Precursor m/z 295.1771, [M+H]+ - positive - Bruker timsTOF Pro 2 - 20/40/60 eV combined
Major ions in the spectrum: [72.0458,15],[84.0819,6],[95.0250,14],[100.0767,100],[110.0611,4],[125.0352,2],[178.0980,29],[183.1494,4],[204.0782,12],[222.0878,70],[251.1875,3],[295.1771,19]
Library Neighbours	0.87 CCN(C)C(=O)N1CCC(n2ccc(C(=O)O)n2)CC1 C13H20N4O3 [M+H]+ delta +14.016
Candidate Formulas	C14H22N4O3 (+2.2 ppm), C12H24F2N4S (+2.9 ppm), C14H25ClF2N2 (+8.1 ppm); 13 CHNOPSFCl formulas within 10 ppm
Formula	C14H22N4O3
Smiles	CCN(CC)C(=O)N1CCC(n2ccc(C(=O)O)n2)CC1
